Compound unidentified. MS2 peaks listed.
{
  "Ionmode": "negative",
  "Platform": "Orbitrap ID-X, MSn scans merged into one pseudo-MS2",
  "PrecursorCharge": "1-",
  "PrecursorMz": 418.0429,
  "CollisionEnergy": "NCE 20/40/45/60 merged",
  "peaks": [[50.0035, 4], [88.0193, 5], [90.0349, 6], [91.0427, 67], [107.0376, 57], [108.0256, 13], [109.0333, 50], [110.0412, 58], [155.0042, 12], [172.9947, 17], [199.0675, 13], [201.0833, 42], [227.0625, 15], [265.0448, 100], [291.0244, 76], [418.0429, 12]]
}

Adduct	[M-H]-
Formula	C19H15ClFN3O3S
Smiles	O=C(Nc1ccc(Cl)cc1)Nc1ccc(S(=O)(=O)Nc2ccc(F)cc2)cc1
